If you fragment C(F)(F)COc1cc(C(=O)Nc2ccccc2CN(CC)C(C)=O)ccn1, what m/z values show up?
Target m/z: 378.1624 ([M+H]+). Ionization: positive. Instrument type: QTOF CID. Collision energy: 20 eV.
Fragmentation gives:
ProductMz: 175.124 291.095 318.142 336.153 378.163
height: 3 100 5 6 15
